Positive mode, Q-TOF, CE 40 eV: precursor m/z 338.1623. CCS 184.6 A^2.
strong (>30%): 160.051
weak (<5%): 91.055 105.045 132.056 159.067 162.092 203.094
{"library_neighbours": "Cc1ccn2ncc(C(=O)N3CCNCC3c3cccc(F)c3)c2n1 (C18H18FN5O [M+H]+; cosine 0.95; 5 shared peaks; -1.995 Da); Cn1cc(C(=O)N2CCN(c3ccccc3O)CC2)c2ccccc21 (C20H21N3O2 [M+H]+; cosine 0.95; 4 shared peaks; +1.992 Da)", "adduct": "[M+H]+", "formula": "C18H19N5O2", "rdbe": "12", "smiles": "Cc1ccn2ncc(C(=O)NCCNC(=O)Cc3ccccc3)c2n1"}
